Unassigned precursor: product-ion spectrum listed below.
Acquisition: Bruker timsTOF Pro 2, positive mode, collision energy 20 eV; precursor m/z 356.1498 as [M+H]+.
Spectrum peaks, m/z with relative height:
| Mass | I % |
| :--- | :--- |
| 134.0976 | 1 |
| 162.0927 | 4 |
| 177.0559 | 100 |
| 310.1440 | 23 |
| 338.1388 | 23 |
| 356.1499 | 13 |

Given [M+H]+, one obtains M = 356.1498 - 1.0073 = 355.1425 Da.
10 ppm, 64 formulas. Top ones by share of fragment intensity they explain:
C13H21N7O3S -0.4 ppm, 100%
C20H21NO5 +1.6 ppm, 100%
C17H22FNO6 -1.7 ppm, 100%
C10H19F2N7O5 +2.7 ppm, 100%
C15H22ClN5O3 +4.0 ppm, 100%
Coverage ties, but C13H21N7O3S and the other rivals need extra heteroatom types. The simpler C20H21NO5 is right (+1.6 ppm; RDBE 11).
Subformula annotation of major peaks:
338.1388 C20H20NO4+, loss of water (H2O)
310.1440 C19H20NO3+, loss of formic acid (or H2O + CO) (CH2O2)
177.0559 C10H9O3+, loss of C10H13NO2
162.0927 C10H12NO+, loss of C10H10O4
The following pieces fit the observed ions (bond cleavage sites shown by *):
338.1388 *C(=O)C(C)(CNC(=O)c1ccc2c(c1)OCCCO2)c1ccccc1
310.1440 *C(C)(CNC(=O)c1ccc2c(c1)OCCCO2)c1ccccc1
177.0559 *C(=O)c1ccc2c(c1)OCCCO2
Pretty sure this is CC(CNC(=O)c1ccc2c(c1)OCCCO2)(C(=O)O)c1ccccc1 - formula checks out as C20H21NO5.
